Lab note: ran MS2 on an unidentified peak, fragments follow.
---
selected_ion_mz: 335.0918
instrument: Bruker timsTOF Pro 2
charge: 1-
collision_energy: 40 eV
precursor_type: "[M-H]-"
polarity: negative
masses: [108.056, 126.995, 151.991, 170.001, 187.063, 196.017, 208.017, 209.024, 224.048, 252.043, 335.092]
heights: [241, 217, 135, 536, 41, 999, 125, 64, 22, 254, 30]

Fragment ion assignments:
252.043 C12H11ClNO3-, 196.017 C9H7ClNO2-, 170.001 C7H5ClNO2-
Precursor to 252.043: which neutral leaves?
C3H5N3
Formula:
C15H17ClN4O3
Structural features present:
amide, methoxy, benzene ring, aryl chloride
Structural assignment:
COc1cc(Cl)ccc1C(=O)NCC1CCC(c2ncn[nH]2)O1
Which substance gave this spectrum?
4-chloro-2-methoxy-N-{[(2R,5S)-5-(1H-1,2,4-triazol-5-yl)oxolan-2-yl]methyl}benzamide
